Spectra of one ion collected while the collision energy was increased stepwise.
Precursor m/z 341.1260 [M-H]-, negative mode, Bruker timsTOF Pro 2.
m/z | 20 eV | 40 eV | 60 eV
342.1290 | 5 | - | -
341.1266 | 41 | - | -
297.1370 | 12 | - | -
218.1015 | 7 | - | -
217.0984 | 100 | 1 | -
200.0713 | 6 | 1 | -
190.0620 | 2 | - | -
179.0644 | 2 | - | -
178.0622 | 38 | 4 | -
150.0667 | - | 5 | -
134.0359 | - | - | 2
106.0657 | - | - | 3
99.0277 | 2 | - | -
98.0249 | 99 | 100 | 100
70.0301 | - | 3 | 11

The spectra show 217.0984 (C12H13N2O2-) as the strongest signal at low energy, with 98.0249 (C4H4NO2-) taking its place at high energy.
Which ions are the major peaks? 297.1370 C16H17N4O2-, 217.0984 C12H13N2O2-, 178.0622 C8H8N3O2-, 98.0249 C4H4NO2-, 70.0301 C3H4NO-. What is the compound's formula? C17H18N4O4. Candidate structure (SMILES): Cc1ccc(N2CC(C(=O)Nc3ccn(CC(=O)O)n3)CC2=O)cc1.
